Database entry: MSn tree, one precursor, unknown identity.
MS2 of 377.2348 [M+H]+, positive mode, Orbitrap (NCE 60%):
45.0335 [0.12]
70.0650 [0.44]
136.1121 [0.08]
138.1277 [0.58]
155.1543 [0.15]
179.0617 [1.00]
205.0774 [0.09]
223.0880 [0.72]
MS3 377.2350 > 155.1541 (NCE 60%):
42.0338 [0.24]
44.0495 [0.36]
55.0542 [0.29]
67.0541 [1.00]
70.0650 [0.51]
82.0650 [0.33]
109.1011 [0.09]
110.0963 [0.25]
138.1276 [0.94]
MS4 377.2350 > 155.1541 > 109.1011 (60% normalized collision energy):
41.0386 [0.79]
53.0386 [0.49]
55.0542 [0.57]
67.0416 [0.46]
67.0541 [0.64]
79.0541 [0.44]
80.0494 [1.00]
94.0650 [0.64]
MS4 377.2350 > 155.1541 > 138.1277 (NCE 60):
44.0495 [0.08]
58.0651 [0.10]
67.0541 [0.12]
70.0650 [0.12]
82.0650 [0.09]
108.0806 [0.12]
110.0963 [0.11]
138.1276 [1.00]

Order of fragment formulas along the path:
C20H30FN4O2+ -(C11H11FN2O2)-> C9H19N2+ -(CH6N2)-> C8H13+
C20H30FN4O2+ -(C11H11FN2O2)-> C9H19N2+ -(H3N)-> C9H16N+
formula: C20H29FN4O2
smiles: O=C(Nc1cc(F)cc(N2CCOCC2)c1)N1CCC(C2CCCN2)CC1
